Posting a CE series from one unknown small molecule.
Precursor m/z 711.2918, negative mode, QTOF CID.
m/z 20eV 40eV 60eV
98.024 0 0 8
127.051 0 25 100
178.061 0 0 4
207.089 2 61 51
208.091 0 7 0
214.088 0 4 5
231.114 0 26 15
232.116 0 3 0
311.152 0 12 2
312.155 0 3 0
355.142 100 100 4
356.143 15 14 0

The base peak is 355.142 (C18H19N4O4-) when the collision energy is low and 127.051 (C5H7N2O2-) when it is high.
{"adduct": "[2M-H]-", "fragments": "355.142 C18H19N4O4-, 311.152 C17H19N4O2-, 231.114 C13H15N2O2-, 207.089 C9H11N4O2-, 127.051 C5H7N2O2-", "formula": "C18H20N4O4", "smiles": "O=C(O)Cn1ccc(NC(=O)C2CC(=O)N(CCc3ccccc3)C2)n1"}
